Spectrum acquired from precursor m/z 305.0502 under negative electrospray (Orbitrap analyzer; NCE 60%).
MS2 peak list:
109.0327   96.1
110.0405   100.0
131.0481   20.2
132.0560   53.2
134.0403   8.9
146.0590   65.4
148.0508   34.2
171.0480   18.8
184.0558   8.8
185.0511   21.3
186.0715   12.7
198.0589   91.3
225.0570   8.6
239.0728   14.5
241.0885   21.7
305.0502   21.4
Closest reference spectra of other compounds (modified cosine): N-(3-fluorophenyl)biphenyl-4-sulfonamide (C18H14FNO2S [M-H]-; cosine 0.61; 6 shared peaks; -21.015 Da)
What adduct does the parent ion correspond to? [M-H]-
Formula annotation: C13H11FN4O2S
SMILES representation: c1(S(=O)(=O)Nc2ccc(F)cc2)ccc2nnc(C)n2c1
